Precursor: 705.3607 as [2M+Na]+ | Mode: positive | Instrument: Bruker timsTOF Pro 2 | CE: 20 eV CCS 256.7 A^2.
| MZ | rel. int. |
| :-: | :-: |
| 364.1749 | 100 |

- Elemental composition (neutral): C18H23N5O2
- Formula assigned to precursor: C36H46N10NaO4+
- Which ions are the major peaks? 364.1749 C18H23N5NaO2+
